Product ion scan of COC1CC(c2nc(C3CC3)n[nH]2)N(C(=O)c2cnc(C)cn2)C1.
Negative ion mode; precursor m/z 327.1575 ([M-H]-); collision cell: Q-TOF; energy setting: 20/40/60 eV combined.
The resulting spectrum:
s, > 30 %: m/z 295.131 327.157
m, 5–30 %: m/z 118.041 136.052 146.073 148.052 148.088 158.072 173.083 190.098
w, ≤ 5 %: m/z 134.072 147.080
